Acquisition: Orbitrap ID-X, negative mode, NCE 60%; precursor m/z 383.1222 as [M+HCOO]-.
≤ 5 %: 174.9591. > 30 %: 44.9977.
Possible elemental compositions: C17H17F3N2O2 (-0.6 ppm), C9H21F3N4O4S (+1.3 ppm), C18H21F2O2P (-2.1 ppm), C13H19N6O3P (-4.8 ppm); 34 CHNOPSFCl formulas within 5 ppm
What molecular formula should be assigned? C17H17F3N2O2
Identify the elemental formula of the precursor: C18H18F3N2O4-
SMILES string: O=C(c1cnc2ccccc2c1)N1CCCC(O)(C(F)(F)F)CC1
Best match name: 1-(quinoline-3-carbonyl)-4-(trifluoromethyl)azepan-4-ol
